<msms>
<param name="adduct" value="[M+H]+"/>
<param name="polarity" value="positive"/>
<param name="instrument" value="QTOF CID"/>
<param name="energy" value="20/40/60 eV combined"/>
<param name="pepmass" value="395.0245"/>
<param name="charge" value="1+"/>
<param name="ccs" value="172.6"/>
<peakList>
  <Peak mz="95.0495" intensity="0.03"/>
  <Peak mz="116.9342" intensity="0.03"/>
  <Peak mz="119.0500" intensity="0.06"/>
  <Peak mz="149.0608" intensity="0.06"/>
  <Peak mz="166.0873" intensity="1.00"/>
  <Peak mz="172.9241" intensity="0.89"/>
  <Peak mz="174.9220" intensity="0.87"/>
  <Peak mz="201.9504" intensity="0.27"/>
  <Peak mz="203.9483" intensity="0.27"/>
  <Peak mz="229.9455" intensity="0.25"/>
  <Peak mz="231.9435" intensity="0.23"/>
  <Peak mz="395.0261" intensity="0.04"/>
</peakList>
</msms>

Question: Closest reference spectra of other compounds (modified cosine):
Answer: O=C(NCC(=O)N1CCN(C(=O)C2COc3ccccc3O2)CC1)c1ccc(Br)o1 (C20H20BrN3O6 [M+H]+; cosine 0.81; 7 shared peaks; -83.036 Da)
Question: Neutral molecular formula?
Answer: C16H15BrN2O5
Question: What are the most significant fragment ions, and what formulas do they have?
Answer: 229.9455 C7H5BrNO3+, 201.9504 C6H5BrNO2+, 172.9241 C5H2BrO2+, 166.0873 C9H12NO2+, 119.0500 C8H7O+
Question: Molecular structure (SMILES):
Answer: c1cc(C(=O)NCC(=O)NCC2COc3ccccc3O2)oc1Br
